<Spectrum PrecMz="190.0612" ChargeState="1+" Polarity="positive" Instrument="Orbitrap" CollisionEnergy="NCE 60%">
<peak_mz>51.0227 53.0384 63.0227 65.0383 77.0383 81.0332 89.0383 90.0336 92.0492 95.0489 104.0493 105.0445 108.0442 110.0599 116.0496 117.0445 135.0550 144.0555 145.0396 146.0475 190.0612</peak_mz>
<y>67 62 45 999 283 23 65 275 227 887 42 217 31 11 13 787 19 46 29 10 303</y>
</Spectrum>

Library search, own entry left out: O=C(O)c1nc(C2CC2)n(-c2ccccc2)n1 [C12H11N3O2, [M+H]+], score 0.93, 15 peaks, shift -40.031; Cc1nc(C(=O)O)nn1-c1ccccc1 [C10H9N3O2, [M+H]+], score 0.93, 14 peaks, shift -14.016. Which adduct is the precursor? [M+H]+. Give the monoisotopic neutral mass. 189.0538. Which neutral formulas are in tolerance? C9H7N3O2 (+0.5 ppm), C6H11ClF3N (+3.8 ppm), C4H10F3N3S (-4.4 ppm). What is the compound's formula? C9H7N3O2. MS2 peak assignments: 144.0555 C8H6N3+, 77.0383 C6H5+. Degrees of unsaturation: 8. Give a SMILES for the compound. O=C(O)c1ncn(-c2ccccc2)n1.
